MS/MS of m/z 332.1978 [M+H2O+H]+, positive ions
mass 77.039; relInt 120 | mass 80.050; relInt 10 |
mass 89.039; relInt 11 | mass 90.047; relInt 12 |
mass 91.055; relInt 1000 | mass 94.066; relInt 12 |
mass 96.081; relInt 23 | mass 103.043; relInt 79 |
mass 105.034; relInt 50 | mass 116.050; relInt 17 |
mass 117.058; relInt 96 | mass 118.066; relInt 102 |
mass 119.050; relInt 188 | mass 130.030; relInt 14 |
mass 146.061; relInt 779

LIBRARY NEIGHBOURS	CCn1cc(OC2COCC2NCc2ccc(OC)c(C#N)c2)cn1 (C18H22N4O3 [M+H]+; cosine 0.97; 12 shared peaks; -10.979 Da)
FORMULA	C18H23N3O2
SMILES	CCc1nnc(CNC(=O)C2(c3ccccc3C)CCCC2)o1
INSTRUMENT	Bruker timsTOF Pro 2
COLLISION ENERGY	60 eV
CCS	182.2
